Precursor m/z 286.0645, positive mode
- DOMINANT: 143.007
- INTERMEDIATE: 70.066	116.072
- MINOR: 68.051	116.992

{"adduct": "[M+H]+", "neutral_mass": "285.0568", "formula": "C13H13ClFNO3", "fragments": "143.007 C7H5ClF+, 116.072 C5H10NO2+, 70.066 C4H8N+", "smiles": "O=C(O)C1CCCN1C(=O)Cc1c(F)cccc1Cl", "instrument": "Bruker timsTOF Pro 2", "collision_energy": "40 eV", "ccs": "155.6"}
